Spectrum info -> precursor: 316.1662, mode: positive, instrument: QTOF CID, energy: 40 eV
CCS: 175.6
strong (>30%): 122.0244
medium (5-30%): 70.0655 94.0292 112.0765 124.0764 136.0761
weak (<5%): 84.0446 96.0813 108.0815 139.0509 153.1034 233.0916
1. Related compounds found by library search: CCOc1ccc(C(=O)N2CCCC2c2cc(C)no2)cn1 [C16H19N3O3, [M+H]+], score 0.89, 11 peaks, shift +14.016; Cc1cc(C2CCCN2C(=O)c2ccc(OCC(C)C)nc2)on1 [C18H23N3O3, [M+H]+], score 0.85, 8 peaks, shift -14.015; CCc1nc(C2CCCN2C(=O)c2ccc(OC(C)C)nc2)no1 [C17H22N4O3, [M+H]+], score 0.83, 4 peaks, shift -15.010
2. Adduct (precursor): [M+H]+
3. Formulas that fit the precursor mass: C17H21N3O3 (+2.0 ppm), C13H25F3NO2P (+4.5 ppm), C10H26N3O6P (+9.5 ppm); 34 CHNOPSFCl formulas within 10 ppm
4. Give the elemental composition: C17H21N3O3
5. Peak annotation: 153.1034 C8H13N2O+; 136.0761 C8H10NO+; 124.0764 C7H10NO+; 122.0244 C6H4NO2+; 112.0765 C6H10NO+; 96.0813 C6H10N+; 94.0292 C5H4NO+; 70.0655 C4H8N+
6. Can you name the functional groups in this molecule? amide; pyridine; pyrrolidine
7. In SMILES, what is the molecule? Cc1cc(C2CCCN2C(=O)c2ccc(OC(C)C)nc2)on1
8. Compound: 5-[2-(3-methyl-1,2-oxazol-5-yl)pyrrolidine-1-carbonyl]-2-(propan-2-yloxy)pyridine
